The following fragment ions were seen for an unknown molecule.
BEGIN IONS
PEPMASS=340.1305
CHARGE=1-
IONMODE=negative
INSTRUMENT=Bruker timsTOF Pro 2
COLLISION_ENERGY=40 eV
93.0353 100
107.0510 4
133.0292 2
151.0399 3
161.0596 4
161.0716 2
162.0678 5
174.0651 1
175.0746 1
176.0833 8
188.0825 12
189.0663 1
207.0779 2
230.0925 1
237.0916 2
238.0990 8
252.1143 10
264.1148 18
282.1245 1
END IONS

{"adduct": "[M-H]-", "neutral_mass": "341.1376", "precursor_ion": "C18H18N3O4-", "fragments": "264.1148 C16H14N3O-, 188.0825 C10H10N3O-, 93.0353 C6H5O-", "formula": "C18H19N3O4", "rdbe": "11", "groups": "amide; alcohol; benzene ring; furan; pyrazole", "name": "N-[1-(2-hydroxyethyl)-3-(2-methylfuran-3-yl)-1H-pyrazol-5-yl]-2-phenoxyacetamide", "smiles": "O=C(COc1ccccc1)Nc1cc(-c2ccoc2C)nn1CCO"}
